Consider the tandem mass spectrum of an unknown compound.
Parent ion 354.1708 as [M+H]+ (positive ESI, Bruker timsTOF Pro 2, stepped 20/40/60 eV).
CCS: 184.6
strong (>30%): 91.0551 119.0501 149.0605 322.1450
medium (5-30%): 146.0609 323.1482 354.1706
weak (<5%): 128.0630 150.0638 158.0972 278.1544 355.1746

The [M+H]+ assignment implies a neutral mass of 354.1708 - 1.0073 = 353.1635 Da.
Note: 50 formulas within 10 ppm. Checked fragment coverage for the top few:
C21H23NO4 +2.3 ppm, 92%
C15H24N5O3P +5.2 ppm, 94%
C14H20FN7O3 +6.7 ppm, 94%
Result: C21H23NO4 (+2.3 ppm, RDBE 11). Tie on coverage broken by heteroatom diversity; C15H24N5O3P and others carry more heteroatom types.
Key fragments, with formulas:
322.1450 C20H20NO3+, loss of methanol (CH4O)
149.0605 C9H9O2+, loss of C12H15NO2
146.0609 C9H8NO+, loss of C12H16O3
119.0501 C8H7O+, loss of C13H17NO3
91.0551 C7H7+, loss of C14H17NO4; benzyl/tropylium
Which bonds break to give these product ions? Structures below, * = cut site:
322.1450 *Cc1ccccc1C(=O)N1CCC(C(=O)O)(c2ccccc2)CC1
149.0605 *C(=O)c1ccccc1COC
119.0501 *c1ccccc1COC
91.0551 *Cc1ccccc1*
Structure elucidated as COCc1ccccc1C(=O)N1CCC(C(=O)O)(c2ccccc2)CC1; its formula is C21H23NO4.
